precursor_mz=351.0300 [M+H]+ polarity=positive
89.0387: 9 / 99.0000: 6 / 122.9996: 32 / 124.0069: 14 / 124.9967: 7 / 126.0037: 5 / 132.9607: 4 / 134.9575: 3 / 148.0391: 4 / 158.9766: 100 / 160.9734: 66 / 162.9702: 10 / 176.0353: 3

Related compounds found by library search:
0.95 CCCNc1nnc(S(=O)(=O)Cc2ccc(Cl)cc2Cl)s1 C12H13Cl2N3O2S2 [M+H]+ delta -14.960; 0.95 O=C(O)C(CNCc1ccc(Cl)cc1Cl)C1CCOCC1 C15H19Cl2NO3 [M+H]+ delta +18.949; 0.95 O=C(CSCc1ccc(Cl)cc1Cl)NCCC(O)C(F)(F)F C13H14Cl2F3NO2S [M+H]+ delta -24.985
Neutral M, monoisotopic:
350.0225
Predicted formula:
C16H12Cl2N2O3
Which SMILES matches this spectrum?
O=C1COc2ccc(C(=O)NCc3ccc(Cl)cc3Cl)cc2N1
Instrument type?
Bruker timsTOF Pro 2
Which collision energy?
60 eV
Collision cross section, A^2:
182.9
